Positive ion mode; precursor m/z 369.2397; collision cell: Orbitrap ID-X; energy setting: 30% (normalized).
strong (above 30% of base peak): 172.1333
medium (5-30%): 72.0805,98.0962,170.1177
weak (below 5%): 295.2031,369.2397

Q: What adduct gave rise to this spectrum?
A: [M+H]+
Q: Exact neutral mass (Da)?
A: 368.2311
Q: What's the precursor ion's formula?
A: C19H33N2O5+
Q: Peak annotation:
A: 295.2031 C16H27N2O3+; 172.1333 C9H18NO2+; 170.1177 C9H16NO2+; 98.0962 C6H12N+; 72.0805 C4H10N+
Q: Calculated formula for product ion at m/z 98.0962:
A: C6H12N+
Q: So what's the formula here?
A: C19H32N2O5
Q: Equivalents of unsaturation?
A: 5
Q: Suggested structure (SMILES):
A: CCCC(NC(C)C(=O)N1C(C(=O)O)CC2CCCCC21)C(=O)OCC
Q: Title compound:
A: Perindopril
